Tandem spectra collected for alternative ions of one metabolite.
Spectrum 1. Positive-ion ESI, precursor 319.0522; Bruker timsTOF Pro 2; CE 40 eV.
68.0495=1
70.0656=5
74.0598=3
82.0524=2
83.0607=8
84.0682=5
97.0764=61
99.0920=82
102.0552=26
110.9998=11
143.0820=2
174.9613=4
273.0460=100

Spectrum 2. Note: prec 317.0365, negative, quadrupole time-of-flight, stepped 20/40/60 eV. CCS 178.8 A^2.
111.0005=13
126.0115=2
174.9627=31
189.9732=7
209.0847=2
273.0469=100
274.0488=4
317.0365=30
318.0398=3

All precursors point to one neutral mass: 318.0449 from 319.0522 as [M+H]+, 318.0438 from 317.0365 as [M-H]-.
Formula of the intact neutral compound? C12H15ClN2O4S. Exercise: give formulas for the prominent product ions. from the [M-H]- precursor, 273.0469 C11H14ClN2O2S-, 189.9732 C6H5ClNO2S-, 174.9627 C6H4ClO2S-, 111.0005 C6H4Cl-. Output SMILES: O=C(O)CN1CCN(S(=O)(=O)c2ccc(Cl)cc2)CC1.
